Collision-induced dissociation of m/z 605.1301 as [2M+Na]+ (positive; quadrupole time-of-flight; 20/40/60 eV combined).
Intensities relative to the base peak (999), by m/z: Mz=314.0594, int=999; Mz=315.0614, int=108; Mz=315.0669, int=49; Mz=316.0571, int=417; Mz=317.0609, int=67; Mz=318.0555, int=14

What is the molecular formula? C12H18ClNO3S
Label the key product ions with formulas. 314.0594 C12H18ClNNaO3S+
